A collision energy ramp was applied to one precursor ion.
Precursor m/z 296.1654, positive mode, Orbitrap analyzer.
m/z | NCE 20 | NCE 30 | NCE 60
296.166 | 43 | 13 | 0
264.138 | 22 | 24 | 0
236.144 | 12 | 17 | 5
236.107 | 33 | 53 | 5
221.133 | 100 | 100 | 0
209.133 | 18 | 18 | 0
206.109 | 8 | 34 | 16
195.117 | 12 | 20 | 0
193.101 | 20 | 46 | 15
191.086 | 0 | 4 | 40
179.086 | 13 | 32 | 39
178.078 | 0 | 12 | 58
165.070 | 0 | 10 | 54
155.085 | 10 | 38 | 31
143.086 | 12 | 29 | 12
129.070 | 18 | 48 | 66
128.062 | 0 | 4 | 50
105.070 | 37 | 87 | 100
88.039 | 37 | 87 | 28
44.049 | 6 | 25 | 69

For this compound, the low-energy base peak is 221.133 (C17H17+) and the high-energy base peak is 105.070 (C8H9+).
1. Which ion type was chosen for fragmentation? [M+H-H2O]+
2. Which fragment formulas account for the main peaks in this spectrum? 264.138 C18H18NO+, 236.144 C17H18N+, 236.107 C16H14NO+, 221.133 C17H17+, 209.133 C16H17+, 206.109 C16H14+, 195.117 C15H15+, 193.101 C15H13+
3. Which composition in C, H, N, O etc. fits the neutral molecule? C19H23NO3
4. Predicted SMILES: COC(=O)N1CCC2C1CCCC2(O)C#Cc1cccc(C)c1
5. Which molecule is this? Mavoglurant
